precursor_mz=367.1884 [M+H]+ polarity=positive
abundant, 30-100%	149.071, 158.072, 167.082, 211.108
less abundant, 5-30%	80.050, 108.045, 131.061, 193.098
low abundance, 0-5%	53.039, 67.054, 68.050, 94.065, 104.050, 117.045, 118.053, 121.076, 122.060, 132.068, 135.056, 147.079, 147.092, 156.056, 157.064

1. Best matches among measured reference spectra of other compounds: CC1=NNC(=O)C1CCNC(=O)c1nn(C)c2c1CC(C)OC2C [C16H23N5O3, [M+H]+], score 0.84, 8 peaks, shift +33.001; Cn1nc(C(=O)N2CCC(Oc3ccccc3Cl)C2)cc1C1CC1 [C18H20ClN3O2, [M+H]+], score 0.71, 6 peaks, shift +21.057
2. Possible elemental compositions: C19H22N6O2 (+1.9 ppm), C17H27N4O3P (-2.6 ppm), C11H26F4N6OS (-3.7 ppm); 34 CHNOPSFCl formulas within 5 ppm
3. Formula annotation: C19H22N6O2
4. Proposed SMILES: CC1Cc2c(C(=O)NCc3cccnc3-n3ccnc3)nn(C)c2C(C)O1
5. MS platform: Orbitrap ID-X
6. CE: NCE 60
